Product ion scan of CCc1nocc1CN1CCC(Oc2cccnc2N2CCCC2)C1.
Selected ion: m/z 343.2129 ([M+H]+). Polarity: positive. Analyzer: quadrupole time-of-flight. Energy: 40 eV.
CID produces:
strong (>30%): 82.029 [C4H4NO+] 165.103 [C9H13N2O+]
medium (5-30%): 70.065 [C4H8N+] 123.056 [C6H7N2O+] 163.087 [C9H11N2O+] 179.119 [C10H15N2O+]
weak (<5%): 110.060 [C6H8NO+] 111.056 [C5H7N2O+]
